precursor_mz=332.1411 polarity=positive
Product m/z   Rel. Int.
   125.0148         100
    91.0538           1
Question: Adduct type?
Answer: [M+H]+
Question: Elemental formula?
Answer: C19H22ClNO2
Question: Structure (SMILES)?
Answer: c1(Cl)ccc(COc2ccccc2CNCC2CCCO2)cc1
Question: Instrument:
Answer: Orbitrap ID-X
Question: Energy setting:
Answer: NCE 60%
